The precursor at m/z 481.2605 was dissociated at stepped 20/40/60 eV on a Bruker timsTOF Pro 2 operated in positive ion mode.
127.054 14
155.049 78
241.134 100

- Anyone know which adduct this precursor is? [2M+H]+
- Neutral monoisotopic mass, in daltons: 240.1263
- From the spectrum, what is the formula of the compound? C15H16N2O
- Precursor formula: C30H33N4O2+
- SMILES: O=C(c1ccc2ccccc2c1)N1CCNCC1
